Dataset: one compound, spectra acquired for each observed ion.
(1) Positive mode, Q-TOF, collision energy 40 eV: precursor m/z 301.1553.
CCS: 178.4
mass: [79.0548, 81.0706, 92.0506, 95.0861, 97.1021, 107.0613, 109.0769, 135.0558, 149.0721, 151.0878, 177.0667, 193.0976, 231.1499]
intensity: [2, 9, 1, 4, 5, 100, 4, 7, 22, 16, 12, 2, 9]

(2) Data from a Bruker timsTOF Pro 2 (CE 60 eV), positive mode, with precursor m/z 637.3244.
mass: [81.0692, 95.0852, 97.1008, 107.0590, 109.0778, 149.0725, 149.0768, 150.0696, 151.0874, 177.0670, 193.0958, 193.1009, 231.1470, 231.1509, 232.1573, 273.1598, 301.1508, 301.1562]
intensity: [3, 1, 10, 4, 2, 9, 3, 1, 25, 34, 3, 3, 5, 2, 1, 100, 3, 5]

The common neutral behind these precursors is 318.1586 from 301.1553 as [M+H-H2O]+; 318.1586 from 637.3244 as [2M+H]+.
{"formula": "C17H22N2O4", "fragments": "from the [2M+H]+ precursor, 301.1562 C17H21N2O3+, 177.0670 C9H9N2O2+, 151.0874 C8H11N2O+, 149.0725 C8H9N2O+, 97.1008 C7H13+", "smiles": "CC(=O)Nc1ccc(NC(=O)CC2(C(=O)O)CCCCC2)cc1", "name": "1-{[(4-acetamidophenyl)carbamoyl]methyl}cyclohexane-1-carboxylic acid"}
